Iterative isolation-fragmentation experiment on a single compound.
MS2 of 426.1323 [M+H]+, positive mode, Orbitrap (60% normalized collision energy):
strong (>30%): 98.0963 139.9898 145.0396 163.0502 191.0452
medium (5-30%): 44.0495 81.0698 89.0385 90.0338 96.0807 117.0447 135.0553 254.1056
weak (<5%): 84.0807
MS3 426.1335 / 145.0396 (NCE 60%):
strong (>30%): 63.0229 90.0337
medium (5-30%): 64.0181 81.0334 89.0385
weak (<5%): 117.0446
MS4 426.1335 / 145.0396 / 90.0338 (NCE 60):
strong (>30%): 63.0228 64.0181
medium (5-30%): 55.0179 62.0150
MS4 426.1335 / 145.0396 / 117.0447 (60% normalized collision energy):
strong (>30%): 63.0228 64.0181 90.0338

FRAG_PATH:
C21H21ClN5O3+, minus C13H16ClN3O2 gives C8H5N2O+, minus C2HNO gives C6H4N+
C21H21ClN5O3+, minus C13H16ClN3O2 gives C8H5N2O+, minus CO gives C7H5N2+
FORMULA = C21H20ClN5O3
SMILES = O=C(NCC1CCCN(C(=O)c2n[nH]c3ccccc3c2=O)C1)c1ccncc1Cl
